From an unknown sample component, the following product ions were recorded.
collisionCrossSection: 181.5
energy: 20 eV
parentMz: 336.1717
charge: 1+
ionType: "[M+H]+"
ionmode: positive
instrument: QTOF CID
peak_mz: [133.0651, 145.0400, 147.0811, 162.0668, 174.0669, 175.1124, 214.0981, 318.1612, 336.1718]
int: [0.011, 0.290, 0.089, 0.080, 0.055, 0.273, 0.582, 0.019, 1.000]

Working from [M+H]+: M = 336.1717 - 1.0073 = 335.1644 Da.
Formula: C20H21N3O2, +3.1 ppm, RDBE 12 (one of 35 candidates at 10 ppm).
Fragment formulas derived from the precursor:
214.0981 C12H12N3O+, loss of C8H10O
175.1124 C12H15O+, loss of C8H7N3O
162.0668 C8H8N3O+, loss of C12H14O
147.0811 C10H11O+, loss of C10H11N3O
145.0400 C8H5N2O+, loss of C12H17NO
Explained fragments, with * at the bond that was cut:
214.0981 *C1CCCN1C(=O)c1cn2ccccc2n1
175.1124 *CCCC(*)c1ccc(OCC)cc1
162.0668 *N(*)C(=O)c1cn2ccccc2n1
147.0811 *CC(*)c1ccc(OCC)cc1
The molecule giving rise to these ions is CCOc1ccc(C2CCCN2C(=O)c2cn3ccccc3n2)cc1 (C20H21N3O2).
